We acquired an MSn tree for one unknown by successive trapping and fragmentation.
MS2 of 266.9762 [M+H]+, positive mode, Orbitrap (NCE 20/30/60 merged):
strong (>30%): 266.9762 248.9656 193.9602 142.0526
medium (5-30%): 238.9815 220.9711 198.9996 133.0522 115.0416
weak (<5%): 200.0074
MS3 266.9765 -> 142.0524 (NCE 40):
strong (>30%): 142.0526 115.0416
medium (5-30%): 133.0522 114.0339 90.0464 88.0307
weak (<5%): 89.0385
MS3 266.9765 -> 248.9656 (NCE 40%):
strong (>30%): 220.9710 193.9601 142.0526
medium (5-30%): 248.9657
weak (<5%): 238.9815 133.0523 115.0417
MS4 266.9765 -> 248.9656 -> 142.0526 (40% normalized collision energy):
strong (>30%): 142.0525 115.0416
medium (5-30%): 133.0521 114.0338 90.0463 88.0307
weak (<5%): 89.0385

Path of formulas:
C10H8BrN2O2+ -(CH2BrO2)-> C9H6N2+
C10H8BrN2O2+ -(H2O)-> C10H6BrN2O+ -(CBrO)-> C9H6N2+
1. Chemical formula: C10H7BrN2O2
2. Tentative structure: O=C(O)c1cccc(-n2cc(Br)cn2)c1
